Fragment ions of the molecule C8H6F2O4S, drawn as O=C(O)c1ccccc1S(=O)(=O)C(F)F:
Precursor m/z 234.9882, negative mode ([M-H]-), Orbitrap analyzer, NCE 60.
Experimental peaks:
strong (>30%): 63.962 [O2S-]
medium (5-30%): 93.034 [C6H5O-] 141.001 [C6H5O2S-]
weak (<5%): 114.967 [CHF2O2S-]
